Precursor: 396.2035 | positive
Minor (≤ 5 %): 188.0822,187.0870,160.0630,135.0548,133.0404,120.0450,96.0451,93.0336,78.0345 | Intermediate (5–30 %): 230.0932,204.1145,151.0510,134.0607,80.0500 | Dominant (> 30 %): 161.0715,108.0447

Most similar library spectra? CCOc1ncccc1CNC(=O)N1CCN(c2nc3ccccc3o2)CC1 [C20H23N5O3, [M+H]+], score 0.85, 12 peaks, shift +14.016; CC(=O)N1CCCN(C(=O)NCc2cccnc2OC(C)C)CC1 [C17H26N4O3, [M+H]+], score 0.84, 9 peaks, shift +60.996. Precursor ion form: [M+H]+. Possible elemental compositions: C21H25N5O3 (+1.2 ppm), C16H26ClN9O (+3.4 ppm), C11H26ClF4N9 (+6.7 ppm), C19H32F3NS2 (+8.6 ppm); 61 CHNOPSFCl formulas within 10 ppm. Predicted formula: C21H25N5O3. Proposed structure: CCCOc1ccc(CNC(=O)N2CCN(c3nc4ccccc4o3)CC2)cn1. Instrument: Bruker timsTOF Pro 2. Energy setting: 60 eV. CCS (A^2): 187.0.
